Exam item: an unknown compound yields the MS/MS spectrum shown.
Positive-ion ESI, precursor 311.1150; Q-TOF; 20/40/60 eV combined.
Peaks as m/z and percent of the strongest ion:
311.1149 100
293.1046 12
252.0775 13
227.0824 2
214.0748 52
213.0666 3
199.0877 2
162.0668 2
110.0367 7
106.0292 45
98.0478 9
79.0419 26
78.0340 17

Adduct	[M+H]+
Formula	C16H14N4O3
Groups	amide, benzene ring, pyridine
Smiles	Cc1nnc(COc2ccc(NC(=O)c3ccncc3)cc2)o1
